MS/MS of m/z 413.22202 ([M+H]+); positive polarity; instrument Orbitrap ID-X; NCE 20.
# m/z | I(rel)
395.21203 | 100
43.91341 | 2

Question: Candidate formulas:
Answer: C27H28N2O2 (-0.8 ppm), C22H29ClN6 (+1.3 ppm), C16H33FN4O5S (-2.0 ppm), C16H30F6N2O3 (-3.2 ppm), C12H26F6N8O (+3.3 ppm); 43 CHNOPSFCl formulas within 5 ppm
Question: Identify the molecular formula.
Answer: C27H28N2O2
Question: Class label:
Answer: Phenylbenzimidazoles
Question: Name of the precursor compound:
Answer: (E)-LHF-535
Question: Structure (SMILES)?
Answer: CC(C)Oc1ccc(-n2cnc3cc(C=Cc4ccc(C(C)(C)O)cc4)ccc32)cc1
